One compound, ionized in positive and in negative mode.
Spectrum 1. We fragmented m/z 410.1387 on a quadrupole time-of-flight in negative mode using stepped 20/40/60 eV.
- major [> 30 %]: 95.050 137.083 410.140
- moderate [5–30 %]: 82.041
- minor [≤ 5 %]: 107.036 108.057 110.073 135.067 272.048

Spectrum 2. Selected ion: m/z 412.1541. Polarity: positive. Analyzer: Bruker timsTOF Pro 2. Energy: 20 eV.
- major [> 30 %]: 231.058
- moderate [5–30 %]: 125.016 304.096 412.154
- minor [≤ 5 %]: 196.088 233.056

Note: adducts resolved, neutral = 411.1460 from 410.1387 as [M-H]-; 411.1468 from 412.1541 as [M+H]+.
Formula	C21H22ClN5O2
Fragments	from the [M-H]- precursor, 137.083 C6H9N4-; 135.067 C6H7N4-; 110.073 C5H8N3-; 95.050 C6H7O-; 82.041 C3H4N3-
Name	N-[(2-chlorophenyl)(2-methoxyphenyl)methyl]-2-methyl-5H,6H,7H,8H-[1,2,4]triazolo[1,5-a]pyrazine-7-carboxamide
Smiles	COc1ccccc1C(NC(=O)N1CCn2nc(C)nc2C1)c1ccccc1Cl
